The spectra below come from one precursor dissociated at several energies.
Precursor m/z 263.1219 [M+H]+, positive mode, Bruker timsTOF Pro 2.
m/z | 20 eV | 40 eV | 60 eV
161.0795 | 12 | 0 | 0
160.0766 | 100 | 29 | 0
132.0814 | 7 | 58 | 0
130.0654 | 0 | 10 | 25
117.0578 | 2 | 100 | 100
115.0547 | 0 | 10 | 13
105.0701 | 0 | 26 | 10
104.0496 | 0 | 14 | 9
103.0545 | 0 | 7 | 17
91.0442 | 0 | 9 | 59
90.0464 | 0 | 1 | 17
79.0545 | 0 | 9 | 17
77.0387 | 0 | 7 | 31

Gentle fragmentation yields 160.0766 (C10H10NO+) as the main ion, while stronger fragmentation makes 117.0578 (C8H7N+) the main ion.
formula: C14H18N2OS
smiles: C=CCNc1cccc(C(=O)N2CCSCC2)c1
